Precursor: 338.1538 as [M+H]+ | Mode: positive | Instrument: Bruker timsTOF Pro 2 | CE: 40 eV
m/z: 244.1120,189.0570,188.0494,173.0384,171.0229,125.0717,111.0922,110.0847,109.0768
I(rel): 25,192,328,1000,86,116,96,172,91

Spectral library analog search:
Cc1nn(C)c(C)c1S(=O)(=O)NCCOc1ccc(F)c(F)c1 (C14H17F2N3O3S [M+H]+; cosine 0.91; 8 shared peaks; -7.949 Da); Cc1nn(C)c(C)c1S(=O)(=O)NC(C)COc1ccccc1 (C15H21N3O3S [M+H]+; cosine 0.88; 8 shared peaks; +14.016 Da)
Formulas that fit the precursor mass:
C16H23N3O3S (+1.5 ppm), C17H16FN7 (+4.2 ppm), C11H23F4N3O2S (+5.4 ppm), C8H22ClF2N7O3 (+7.3 ppm), C13H19N7O4 (-9.9 ppm); 48 CHNOPSFCl formulas within 10 ppm
Proposed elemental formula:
C16H23N3O3S
Give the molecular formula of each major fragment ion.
111.0922 C6H11N2+; 110.0847 C6H10N2+; 109.0768 C6H9N2+
Calculate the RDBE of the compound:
7
Anyone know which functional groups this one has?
sulfonamide; benzene ring; pyrazole
Structure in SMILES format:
c1ccccc1OC(CC)CNS(=O)(=O)c1c(C)nn(C)c1C
